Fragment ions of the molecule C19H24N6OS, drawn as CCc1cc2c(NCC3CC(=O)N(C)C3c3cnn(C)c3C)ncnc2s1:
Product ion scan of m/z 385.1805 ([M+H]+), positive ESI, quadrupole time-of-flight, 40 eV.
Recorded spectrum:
mz;Height %;ion
192.060;100;C9H10N3S+
194.130;36;C10H16N3O+
110.061;27;C6H8NO+
135.092;21;C8H11N2+
175.088;19;C10H11N2O+
206.130;18;C11H16N3O+
149.108;10;C9H13N2+
147.093;10;C9H11N2+
CCS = 193.5
